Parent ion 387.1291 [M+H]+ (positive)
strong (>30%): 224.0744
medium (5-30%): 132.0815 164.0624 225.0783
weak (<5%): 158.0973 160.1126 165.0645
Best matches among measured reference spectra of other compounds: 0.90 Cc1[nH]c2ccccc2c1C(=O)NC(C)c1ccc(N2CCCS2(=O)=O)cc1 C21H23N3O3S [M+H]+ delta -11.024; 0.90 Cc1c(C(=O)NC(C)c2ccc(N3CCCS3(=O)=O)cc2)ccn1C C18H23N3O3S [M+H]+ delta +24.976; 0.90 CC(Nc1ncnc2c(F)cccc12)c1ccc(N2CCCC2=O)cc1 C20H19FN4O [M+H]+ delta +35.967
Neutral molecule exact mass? 386.1213
Formula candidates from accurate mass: C19H19FN4O2S (+1.4 ppm), C14H26O10S (-7.4 ppm), C16H15FN8O3 (-8.5 ppm); 143 CHNOPSFCl formulas within 10 ppm
What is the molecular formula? C19H19FN4O2S
Interpret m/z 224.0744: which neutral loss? C8H6FN3
Predicted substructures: aniline nitrogen, sulfonamide, benzene ring, pyrimidine, aryl fluoride
Proposed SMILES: CC(Nc1ncnc2c(F)cccc12)c1ccc(N2CCCS2(=O)=O)cc1
Putative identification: 2-(4-{1-[(8-fluoroquinazolin-4-yl)amino]ethyl}phenyl)-1lambda6,2-thiazolidine-1,1-dione
Which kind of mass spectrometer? Bruker timsTOF Pro 2
Energy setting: 40 eV
Collision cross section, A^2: 190.2
